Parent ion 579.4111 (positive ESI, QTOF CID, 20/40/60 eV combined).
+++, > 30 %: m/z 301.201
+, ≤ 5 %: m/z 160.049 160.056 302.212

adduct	[2M+Na]+
neutral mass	278.2107
precursor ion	C30H52N8NaO2+
fragments	301.201 C15H26N4NaO+
formula	C15H26N4O
rdbe	5
groups	urea, imidazole
smiles	CC1(C)CCC(NC(=O)NCc2nccn2C)C(C)C1
